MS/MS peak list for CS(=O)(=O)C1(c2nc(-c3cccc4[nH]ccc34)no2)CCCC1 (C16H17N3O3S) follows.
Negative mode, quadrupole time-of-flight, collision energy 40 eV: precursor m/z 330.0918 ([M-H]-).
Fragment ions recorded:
strong (>30%): 155.049
medium (5-30%): 250.101 182.037 [C10H4N3O-] 135.057 [C7H7N2O-]
weak (<5%): 78.987 [CH3O2S-]
